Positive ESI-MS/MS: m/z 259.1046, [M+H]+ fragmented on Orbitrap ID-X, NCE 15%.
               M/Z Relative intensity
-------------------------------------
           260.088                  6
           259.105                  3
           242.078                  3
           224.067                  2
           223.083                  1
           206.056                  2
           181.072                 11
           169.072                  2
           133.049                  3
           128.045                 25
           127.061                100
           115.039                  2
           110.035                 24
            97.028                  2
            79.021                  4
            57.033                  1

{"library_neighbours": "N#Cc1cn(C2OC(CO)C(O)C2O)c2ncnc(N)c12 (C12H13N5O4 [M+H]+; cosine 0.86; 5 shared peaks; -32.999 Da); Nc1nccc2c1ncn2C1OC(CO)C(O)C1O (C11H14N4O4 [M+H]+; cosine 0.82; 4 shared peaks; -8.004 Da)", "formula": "C9H14N4O5", "fragments": "181.072 C7H9N4O2+, 127.061 C4H7N4O+, 110.035 C4H4N3O+", "class": "Nucleosides, nucleotides, and analogues > Imidazole ribonucleosides and ribonucleotides", "np_class": "Carbohydrates; Nucleosides", "name": "Acadesine", "smiles": "NC(=O)c1ncn(C2OC(CO)C(O)C2O)c1N"}
